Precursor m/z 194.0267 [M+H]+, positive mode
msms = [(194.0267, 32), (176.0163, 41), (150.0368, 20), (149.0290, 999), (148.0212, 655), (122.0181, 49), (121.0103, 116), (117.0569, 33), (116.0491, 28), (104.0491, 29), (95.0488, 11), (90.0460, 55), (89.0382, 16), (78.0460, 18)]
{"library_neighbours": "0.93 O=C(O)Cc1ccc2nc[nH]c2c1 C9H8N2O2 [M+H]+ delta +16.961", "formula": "C9H7NO2S", "fragments": "176.0163 C9H6NOS+; 149.0290 C8H7NS+; 148.0212 C8H6NS+", "smiles": "c1(CC(=O)O)ccc2ncsc2c1", "instrument": "Orbitrap ID-X", "collision_energy": "NCE 60"}
